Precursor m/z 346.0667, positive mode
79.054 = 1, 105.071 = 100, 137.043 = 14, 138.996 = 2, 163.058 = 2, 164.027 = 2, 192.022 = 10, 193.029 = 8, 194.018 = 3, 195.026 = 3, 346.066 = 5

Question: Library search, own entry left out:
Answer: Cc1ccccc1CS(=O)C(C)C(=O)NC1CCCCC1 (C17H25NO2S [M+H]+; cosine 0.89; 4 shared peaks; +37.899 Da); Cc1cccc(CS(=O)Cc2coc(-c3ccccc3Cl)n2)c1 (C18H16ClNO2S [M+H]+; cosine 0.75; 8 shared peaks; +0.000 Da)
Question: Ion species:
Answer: [M+H]+
Question: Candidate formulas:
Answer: C18H16ClNO2S (+1.1 ppm), C8H14ClF2N7O2S (+2.3 ppm), C8H17ClFN7OS2 (-4.2 ppm); 106 CHNOPSFCl formulas within 10 ppm
Question: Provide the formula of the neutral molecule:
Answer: C18H16ClNO2S
Question: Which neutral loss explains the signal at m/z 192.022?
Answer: C8H10OS
Question: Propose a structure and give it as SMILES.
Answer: Cc1ccc(CS(=O)Cc2coc(-c3ccccc3Cl)n2)cc1
Question: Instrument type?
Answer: Bruker timsTOF Pro 2
Question: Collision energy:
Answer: 20 eV
Question: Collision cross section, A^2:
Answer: 166.1
